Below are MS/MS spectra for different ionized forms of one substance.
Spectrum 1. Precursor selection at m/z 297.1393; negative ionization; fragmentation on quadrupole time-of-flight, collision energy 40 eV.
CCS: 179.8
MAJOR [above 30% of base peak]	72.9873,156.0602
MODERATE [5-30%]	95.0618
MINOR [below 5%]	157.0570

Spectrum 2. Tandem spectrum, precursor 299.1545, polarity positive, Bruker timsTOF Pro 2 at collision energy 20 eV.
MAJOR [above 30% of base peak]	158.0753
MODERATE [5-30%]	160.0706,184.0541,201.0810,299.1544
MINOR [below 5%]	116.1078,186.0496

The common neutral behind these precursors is 298.1466 from 297.1393 as [M-H]-, 298.1472 from 299.1545 as [M+H]+.
Formula	C13H22N4O2S
Fragments	from the [M+H]+ precursor, 201.0810 C7H13N4OS+; 184.0541 C7H10N3OS+; 158.0753 C6H12N3S+; 116.1078 C6H14NO+
Smiles	CC(C)Cc1nnc(NC(=O)NC2(C)CCOCC2)s1
